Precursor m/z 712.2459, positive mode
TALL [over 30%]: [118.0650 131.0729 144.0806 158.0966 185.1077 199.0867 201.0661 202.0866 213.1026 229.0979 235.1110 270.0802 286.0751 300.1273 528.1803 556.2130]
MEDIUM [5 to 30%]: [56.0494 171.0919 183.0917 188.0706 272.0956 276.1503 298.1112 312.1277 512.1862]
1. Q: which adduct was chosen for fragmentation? [M+H]+
2. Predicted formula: C39H39Cl2N5O4
3. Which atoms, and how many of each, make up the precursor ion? C39H40Cl2N5O4+
4. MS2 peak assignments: 286.0751 C15H13ClN3O+; 213.1026 C13H13N2O+; 199.0867 C12H11N2O+; 185.1077 C12H13N2+; 118.0650 C8H8N+
5. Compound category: Indoles and derivatives / Indolecarboxylic acids and derivatives
6. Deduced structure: Cc1cc(OCCCc2c3n(c4c(-c5c(C)nn(C)c5C)c(Cl)ccc24)C(C)CN(c2cn(C)c4ccc(C(=O)O)cc24)C3=O)cc(C)c1Cl
7. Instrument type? Orbitrap ID-X
8. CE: NCE 20/30/60 merged
